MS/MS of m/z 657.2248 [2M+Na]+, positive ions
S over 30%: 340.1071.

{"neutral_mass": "317.1176", "formula": "C16H16FN3O3", "precursor_ion": "C32H32F2N6NaO6+", "instrument": "Bruker timsTOF Pro 2", "collision_energy": "20/40/60 eV combined", "ccs": "236.2"}
